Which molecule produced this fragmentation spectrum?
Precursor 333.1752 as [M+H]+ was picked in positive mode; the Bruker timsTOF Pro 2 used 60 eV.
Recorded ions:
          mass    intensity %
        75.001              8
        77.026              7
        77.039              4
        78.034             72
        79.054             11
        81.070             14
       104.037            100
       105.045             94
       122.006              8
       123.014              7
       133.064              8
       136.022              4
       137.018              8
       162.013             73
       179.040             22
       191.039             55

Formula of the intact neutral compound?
C17H24N4OS
Output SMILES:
CCOC(CCNc1nnc(-c2ccccn2)s1)C1CCCC1
Which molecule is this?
N-(3-cyclopentyl-3-ethoxypropyl)-5-(pyridin-2-yl)-1,3,4-thiadiazol-2-amine
